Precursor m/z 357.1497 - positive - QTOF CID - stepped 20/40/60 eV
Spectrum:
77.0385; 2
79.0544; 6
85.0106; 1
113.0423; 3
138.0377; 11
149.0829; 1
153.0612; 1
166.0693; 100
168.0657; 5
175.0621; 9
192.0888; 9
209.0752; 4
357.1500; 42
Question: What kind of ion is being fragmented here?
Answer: [M+H]+
Question: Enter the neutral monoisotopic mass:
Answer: 356.1419
Question: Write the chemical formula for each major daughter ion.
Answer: 209.0752 C10H13N2OS+, 192.0888 C8H10N5O+, 175.0621 C8H7N4O+, 166.0693 C9H12NS+, 138.0377 C7H8NS+
Question: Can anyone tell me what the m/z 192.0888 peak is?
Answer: C8H10N5O+
Question: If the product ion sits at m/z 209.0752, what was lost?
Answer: C7H8N4
Question: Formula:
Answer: C17H20N6OS
Question: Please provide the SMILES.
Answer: Cc1cc(C)n2nc(C(=O)NCCc3nc4c(s3)CCCC4)nc2n1
